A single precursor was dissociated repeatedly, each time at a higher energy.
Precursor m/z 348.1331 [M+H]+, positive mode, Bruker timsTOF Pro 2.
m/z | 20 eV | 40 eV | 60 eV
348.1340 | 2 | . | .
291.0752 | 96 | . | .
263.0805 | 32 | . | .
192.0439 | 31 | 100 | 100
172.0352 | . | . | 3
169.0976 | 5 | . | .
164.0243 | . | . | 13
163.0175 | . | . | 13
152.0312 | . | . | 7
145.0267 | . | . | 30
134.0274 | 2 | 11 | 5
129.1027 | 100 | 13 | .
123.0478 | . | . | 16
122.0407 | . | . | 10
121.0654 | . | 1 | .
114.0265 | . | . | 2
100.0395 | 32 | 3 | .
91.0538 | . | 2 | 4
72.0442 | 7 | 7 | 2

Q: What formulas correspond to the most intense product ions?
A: 291.0752 C12H11F4N2O2+, 263.0805 C11H11F4N2O+, 129.1027 C6H13N2O+, 123.0478 C7H6FN+, 100.0395 C4H6NO2+
Q: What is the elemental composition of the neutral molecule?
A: C15H17F4N3O2
Q: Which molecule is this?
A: N-[(cyclopropylcarbamoyl)methyl]-2-{[4-fluoro-3-(trifluoromethyl)phenyl]amino}-N-methylacetamide
Q: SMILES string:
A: CN(CC(=O)NC1CC1)C(=O)CNc1ccc(F)c(C(F)(F)F)c1
